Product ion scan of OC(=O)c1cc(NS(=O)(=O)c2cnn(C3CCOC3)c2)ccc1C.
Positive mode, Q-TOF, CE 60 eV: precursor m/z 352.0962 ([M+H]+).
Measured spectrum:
**abundant** 77.0386 [C6H5+]	104.0499 [C7H6N+]	105.0571 [C7H7N+]	106.0654 [C7H8N+]	130.9914 [C3H3N2O2S+]
**less abundant** 78.0466 [C6H6+]	79.0545 [C6H7+]	132.0448 [C8H6NO+]	133.0524 [C8H7NO+]	138.0788 [C7H10N2O+]	151.0615	201.0333
CCS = 177.3
